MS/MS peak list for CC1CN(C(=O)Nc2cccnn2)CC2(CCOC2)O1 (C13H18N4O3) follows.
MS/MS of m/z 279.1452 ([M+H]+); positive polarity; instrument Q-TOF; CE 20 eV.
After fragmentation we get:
strong (>30%): 279.146 158.118 122.036
medium (5-30%): 184.098 101.060 88.076 156.103
weak (<5%): 83.050 84.045
